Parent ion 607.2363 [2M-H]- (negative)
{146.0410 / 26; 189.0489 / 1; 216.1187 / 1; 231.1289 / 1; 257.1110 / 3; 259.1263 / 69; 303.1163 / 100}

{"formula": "C16H17FN2O3", "smiles": "CC(C)CC(NC(=O)c1ccc(F)c2ccncc12)C(=O)O", "instrument": "Bruker timsTOF Pro 2", "collision_energy": "40 eV", "ccs": "242.0"}
